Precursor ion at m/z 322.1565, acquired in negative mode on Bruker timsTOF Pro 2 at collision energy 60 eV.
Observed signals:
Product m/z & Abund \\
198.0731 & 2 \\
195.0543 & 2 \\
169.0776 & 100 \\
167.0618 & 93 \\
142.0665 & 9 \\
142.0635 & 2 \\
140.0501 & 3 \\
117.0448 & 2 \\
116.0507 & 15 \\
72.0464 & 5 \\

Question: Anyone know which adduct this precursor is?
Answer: [M-H]-
Question: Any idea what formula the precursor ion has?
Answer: C19H20N3O2-
Question: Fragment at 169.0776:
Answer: C11H9N2-
Question: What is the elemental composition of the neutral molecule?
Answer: C19H21N3O2
Question: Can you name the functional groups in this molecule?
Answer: amide, benzene ring, pyridine, pyrrolidine
Question: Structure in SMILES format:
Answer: CCC(=O)N1CCC(C(=O)Nc2ncccc2-c2ccccc2)C1
